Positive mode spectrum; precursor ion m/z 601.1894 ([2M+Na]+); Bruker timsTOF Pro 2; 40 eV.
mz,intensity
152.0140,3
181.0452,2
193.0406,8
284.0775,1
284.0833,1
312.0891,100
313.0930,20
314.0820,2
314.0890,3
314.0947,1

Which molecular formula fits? C13H15N5OS. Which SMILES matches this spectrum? C=CCNC(=O)CSCc1nnnn1-c1ccccc1.
